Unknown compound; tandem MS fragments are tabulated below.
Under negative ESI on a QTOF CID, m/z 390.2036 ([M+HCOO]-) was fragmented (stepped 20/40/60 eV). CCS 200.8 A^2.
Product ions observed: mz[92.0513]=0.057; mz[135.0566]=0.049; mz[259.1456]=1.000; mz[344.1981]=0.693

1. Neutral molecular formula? C19H27N3O3
2. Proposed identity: N-(2-cyclopropyl-3-methyloxolan-3-yl)-3-{[(propan-2-yl)carbamoyl]amino}benzamide
3. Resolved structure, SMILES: CC(C)NC(=O)Nc1cccc(C(=O)NC2(C)CCOC2C2CC2)c1
